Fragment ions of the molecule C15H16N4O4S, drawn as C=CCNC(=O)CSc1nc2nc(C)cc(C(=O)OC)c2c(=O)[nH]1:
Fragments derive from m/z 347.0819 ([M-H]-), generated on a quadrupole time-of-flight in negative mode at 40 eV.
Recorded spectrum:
+++ [> 30 %]: 81.047 186.031 [C9H4N3O2-] 241.073 273.101
++ [5–30 %]: 202.027 [C9H4N3O3-] 205.031 231.066 262.030 [C11H8N3O3S-] 264.046 [C11H10N3O3S-]
+ [≤ 5 %]: 249.021
CCS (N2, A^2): 180.4
